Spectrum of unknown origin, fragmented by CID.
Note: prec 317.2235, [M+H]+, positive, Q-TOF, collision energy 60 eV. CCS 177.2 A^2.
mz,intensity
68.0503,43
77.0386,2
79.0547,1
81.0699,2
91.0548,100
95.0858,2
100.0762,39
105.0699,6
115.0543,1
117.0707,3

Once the [M+H]+ adduct is accounted for, M = 317.2235 - 1.0073 = 316.2162 Da.
Got 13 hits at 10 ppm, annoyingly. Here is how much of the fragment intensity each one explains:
C12H28N8S +1.5 ppm, 98%
C19H28N2O2 +3.6 ppm, 100%
C14H26F2N6 -7.8 ppm, 98%
C19H28N2O2 accounts for the largest share of fragment intensity and is selected (+3.6 ppm, RDBE 7).
Fragment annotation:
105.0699 C8H9+, loss of C11H20N2O2
100.0762 C5H10NO+, loss of C14H19NO
91.0548 C7H7+, loss of C12H22N2O2; benzyl/tropylium
68.0503 C4H6N+, loss of C15H23NO2
Annotation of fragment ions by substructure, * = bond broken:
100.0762 *C1CC(OC)CN1
91.0548 *Cc1ccccc1
68.0503 *C1CNC(*)C1
Everything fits COC1CNC(C(=O)NCC2(Cc3ccccc3)CCCC2)C1, a C19H28N2O2 molecule.
